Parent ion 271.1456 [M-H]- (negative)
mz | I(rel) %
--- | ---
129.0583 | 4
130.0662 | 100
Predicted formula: C16H20N2O2. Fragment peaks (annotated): 130.0662 C9H8N-; 129.0583 C9H7N-. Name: N-(4-hydroxycyclohexyl)-5-methyl-1H-indole-2-carboxamide. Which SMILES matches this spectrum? c1(C)ccc2[nH]c(C(=O)NC3CCC(O)CC3)cc2c1. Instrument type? Bruker timsTOF Pro 2. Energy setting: 40 eV. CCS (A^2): 175.1.
